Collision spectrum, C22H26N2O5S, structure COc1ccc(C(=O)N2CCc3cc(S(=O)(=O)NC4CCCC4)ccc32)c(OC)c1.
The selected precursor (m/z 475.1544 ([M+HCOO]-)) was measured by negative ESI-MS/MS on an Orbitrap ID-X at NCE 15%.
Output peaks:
mz,intensity,formula
44.9976,12,
429.0773,5,
429.1487,100,C22H25N2O5S-
